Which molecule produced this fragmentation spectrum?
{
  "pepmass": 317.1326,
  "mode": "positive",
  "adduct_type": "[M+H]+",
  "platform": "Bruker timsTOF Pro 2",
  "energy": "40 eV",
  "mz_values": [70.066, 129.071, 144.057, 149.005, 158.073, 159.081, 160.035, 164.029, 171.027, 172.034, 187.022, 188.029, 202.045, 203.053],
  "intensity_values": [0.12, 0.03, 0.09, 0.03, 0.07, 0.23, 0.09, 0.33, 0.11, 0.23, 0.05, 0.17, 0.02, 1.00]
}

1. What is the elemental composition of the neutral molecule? C17H20N2O2S
2. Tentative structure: COc1ccc(-c2csc(CNC(=O)C3CCCN3)c2)cc1
